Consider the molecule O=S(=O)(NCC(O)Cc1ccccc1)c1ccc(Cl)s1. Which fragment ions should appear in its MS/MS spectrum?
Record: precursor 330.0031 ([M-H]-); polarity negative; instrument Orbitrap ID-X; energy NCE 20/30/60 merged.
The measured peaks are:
<peaks>
    64.9699 (100) HO2S-
    80.9801 (720) C4HS-
    94.9831 (150)
    98.0068 (33)
    116.9570 (441) C4H2ClS-
    119.9756 (36) C2H2NO3S-
    144.9517 (37)
    159.9531 (197) C4H2NO2S2-
    180.9186 (196) C4H2ClO2S2-
    195.9295 (233) C4H3ClNO2S2-
    201.9634 (32) C6H4NO3S2-
    237.9400 (695) C6H5ClNO3S2-
    276.0155 (122) C13H10NO2S2-
    294.0263 (101) C13H12NO3S2-
    311.9922 (268) C13H11ClNO2S2-
    330.0027 (1000) C13H13ClNO3S2-
</peaks>
